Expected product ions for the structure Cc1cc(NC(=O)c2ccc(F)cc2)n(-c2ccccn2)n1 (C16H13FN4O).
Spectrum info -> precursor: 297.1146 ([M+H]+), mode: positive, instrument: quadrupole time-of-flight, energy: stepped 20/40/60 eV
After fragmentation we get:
74.0158 / 3, 75.0235 / 7, 95.0298 / 48, 123.0247 / 100
202.0779 / 9, 297.1151 / 9
Ion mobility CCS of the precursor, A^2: 168.2
